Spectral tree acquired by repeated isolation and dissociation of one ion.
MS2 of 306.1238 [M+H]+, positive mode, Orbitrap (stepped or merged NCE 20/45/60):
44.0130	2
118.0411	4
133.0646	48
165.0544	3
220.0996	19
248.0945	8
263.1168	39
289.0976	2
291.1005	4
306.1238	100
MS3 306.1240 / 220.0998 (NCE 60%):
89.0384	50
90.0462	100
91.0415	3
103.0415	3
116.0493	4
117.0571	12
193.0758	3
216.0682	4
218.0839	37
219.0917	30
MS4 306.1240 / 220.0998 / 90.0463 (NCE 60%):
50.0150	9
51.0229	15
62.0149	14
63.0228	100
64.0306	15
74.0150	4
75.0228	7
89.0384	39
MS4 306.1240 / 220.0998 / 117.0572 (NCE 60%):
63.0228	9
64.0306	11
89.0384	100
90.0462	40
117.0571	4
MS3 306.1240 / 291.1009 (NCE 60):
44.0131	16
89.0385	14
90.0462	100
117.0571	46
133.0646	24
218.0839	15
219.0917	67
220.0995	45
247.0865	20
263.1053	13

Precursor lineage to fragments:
C18H16N3O2+, minus C3H4NO2 gives C15H12N2+, minus C8H6N2 gives C7H6+
C18H16N3O2+, minus CH3 gives C17H13N3O2+
Question: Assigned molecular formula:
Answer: C18H15N3O2
Question: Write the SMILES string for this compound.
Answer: c1(-c2nccc(-c3ccc(OC)cc3)n2)ccc(C(N)=O)cc1
Question: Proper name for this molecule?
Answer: 4-[4-(4-methoxyphenyl)-2-pyrimidinyl]benzamide
